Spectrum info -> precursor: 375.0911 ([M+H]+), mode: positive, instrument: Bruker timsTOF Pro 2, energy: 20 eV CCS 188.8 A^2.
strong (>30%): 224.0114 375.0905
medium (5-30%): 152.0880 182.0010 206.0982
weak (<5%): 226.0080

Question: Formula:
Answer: C19H16ClFN2O3
Question: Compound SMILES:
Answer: c12cc(Cl)ccc1n(CCC(=O)N1CCc3cc(F)ccc3C1)c(=O)o2
